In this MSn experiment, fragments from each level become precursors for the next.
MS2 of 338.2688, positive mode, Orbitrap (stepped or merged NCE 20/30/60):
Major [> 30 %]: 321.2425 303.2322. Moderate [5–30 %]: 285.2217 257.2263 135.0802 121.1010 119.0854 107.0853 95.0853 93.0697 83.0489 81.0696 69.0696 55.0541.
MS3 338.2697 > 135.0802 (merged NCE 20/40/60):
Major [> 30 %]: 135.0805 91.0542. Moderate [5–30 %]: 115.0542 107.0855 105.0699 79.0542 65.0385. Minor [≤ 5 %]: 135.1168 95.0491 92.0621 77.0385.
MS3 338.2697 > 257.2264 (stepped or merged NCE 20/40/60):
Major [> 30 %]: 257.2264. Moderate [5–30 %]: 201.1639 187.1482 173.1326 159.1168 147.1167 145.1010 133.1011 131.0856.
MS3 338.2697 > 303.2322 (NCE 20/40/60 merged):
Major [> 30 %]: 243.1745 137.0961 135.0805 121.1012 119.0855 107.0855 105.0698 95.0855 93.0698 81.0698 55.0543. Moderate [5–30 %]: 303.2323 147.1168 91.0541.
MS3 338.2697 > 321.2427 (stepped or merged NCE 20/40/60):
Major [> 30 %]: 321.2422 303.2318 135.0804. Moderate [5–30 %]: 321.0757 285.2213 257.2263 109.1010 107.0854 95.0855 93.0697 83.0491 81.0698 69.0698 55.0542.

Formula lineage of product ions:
C20H36NO3+ -(C11H25NO2)-> C9H11O+
C20H36NO3+ -(CH7NO3)-> C19H29+
C20H36NO3+ -(H5NO)-> C20H31O2+
C20H36NO3+ -(H3N)-> C20H33O3+
Adduct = [M+NH4]+
Formula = C20H32O3
Name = DITERPENE DERIV 329
Smiles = C1(C)CCC2(C)C(C)=CC(=O)CC2C1(C)CCC(C)CC(=O)O
